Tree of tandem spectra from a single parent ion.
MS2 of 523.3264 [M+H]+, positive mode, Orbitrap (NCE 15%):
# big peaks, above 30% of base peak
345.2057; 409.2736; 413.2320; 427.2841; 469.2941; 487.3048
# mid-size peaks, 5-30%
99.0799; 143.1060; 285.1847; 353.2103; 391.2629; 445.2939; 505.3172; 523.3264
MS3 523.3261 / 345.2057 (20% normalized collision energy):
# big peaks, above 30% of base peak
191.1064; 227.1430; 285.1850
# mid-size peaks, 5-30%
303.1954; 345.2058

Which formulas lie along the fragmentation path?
C29H47O8+, minus C8H18O4 gives C21H29O4+
{"formula": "C29H46O8", "smiles": "CC(=O)OC1CC2C(=O)C=C3C(CCC4(C)C(C(C)(O)C(O)CCC(C)(C)O)CCC34O)C2(C)CC1O", "name": "3-O-Acetyl-20-hydroxyecdysone"}
